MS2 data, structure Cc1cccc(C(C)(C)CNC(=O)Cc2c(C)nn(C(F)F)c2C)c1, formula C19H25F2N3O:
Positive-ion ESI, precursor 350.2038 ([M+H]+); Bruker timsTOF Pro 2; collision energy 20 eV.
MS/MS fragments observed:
	350.204|100
	330.198|25
	184.089|24
	204.095|24
	147.117|21
	105.070|11
	164.144|10
	282.197|10
	159.073|8
	311.049|6
	310.192|5
	187.068|3
	258.141|3
Ion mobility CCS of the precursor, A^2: 181.7
